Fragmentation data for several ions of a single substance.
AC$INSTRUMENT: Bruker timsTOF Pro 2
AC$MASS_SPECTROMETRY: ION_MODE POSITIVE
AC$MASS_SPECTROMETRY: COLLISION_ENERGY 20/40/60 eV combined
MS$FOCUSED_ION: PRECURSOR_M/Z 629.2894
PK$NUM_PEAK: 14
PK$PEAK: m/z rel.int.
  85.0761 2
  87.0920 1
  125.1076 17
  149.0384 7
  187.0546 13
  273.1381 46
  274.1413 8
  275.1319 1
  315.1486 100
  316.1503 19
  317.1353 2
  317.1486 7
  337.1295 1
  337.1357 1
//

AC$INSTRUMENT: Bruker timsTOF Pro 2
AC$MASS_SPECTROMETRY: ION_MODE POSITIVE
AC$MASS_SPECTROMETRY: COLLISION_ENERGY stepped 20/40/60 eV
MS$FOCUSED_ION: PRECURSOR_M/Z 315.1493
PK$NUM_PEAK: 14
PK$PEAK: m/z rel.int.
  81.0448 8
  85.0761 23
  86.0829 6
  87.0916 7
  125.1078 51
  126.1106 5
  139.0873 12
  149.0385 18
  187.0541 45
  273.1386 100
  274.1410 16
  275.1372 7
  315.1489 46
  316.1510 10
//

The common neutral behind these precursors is 314.1411 from 629.2894 as [2M+H]+; 314.1420 from 315.1493 as [M+H]+.
Formula	C13H22N4O3S
Fragments	from the [M+H]+ precursor, 273.1386 C11H21N4O2S+, 187.0541 C7H11N2O2S+, 125.1078 C7H13N2+, 85.0761 C4H9N2+, 81.0448 C4H5N2+
Smiles	CC(=O)N1CCN(S(=O)(=O)c2cn[nH]c2C(C)(C)C)CC1
